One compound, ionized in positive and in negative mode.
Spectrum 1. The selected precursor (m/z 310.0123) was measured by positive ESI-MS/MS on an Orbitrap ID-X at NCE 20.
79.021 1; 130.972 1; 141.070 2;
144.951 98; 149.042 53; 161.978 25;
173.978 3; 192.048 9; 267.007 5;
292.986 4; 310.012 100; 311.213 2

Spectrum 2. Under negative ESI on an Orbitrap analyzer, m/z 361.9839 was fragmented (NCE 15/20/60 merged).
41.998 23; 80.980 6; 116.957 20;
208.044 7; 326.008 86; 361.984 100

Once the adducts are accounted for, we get 327.0156 from 310.0123 as [M+H-H2O]+; 327.0145 from 361.9839 as [M+Cl]-.
FORMULA: C14H14ClNO2S2
FRAGMENTS: from the [M+H-H2O]+ precursor, 292.986 C14H10ClOS2+, 192.048 C10H10NOS+, 161.978 C5H5ClNOS+, 149.042 C9H9S+, 144.951 C5H2ClOS+
SMILES: c12sccc1C(O)(CNC(=O)c1ccc(Cl)s1)CCC2
